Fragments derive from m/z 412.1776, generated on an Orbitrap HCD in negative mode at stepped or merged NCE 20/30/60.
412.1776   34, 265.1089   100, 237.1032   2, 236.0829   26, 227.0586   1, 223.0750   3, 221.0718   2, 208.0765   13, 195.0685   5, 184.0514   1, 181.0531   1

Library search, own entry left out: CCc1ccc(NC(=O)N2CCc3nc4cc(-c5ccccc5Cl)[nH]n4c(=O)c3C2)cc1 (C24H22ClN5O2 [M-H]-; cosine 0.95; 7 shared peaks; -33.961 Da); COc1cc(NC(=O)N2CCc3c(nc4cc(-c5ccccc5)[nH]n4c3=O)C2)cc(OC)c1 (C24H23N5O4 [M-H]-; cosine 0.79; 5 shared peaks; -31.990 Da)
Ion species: [M-H]-
Exact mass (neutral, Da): 413.1852
Deduce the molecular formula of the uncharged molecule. C24H23N5O2
Notes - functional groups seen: urea, benzene ring, pyrazole, pyrimidine
SMILES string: CCc1cccc(NC(=O)N2CCc3nc4cc(-c5ccccc5)[nH]n4c(=O)c3C2)c1
